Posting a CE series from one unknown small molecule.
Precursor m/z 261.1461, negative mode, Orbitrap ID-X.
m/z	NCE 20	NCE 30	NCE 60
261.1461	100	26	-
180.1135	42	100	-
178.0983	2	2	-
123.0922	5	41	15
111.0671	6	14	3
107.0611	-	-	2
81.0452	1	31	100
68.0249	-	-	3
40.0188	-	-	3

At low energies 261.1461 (C12H17N6O-) dominates the spectrum; 81.0452 (C4H5N2-) does so at high energies.
ADDUCT: [M-H]-
FRAGMENTS: 180.1135 C9H14N3O-, 123.0922 C7H11N2-, 111.0671 C4H7N4-, 81.0452 C4H5N2-
FORMULA: C12H18N6O
SMILES: Cc1c(C(=O)N(C)Cc2ncn[nH]2)cnn1C(C)C
